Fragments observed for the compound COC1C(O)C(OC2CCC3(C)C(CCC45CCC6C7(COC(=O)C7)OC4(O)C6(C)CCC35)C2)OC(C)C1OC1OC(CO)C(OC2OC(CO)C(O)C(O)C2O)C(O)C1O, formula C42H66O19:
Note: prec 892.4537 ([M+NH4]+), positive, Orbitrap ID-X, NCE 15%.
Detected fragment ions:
77.0596 67 C3H9O2+
85.0282 172 C4H5O2+
99.0439 44 C5H7O2+
111.0439 91
117.0545 53 C5H9O3+
129.0543 253 C6H9O3+
143.0702 52
145.0495 60 C6H9O4+
161.0805 59
163.0601 47 C6H11O5+
255.0862 38
273.0970 114
323.1338 545
325.1129 84 C12H21O10+
373.2373 999 C23H33O4+
391.2481 189 C23H35O5+
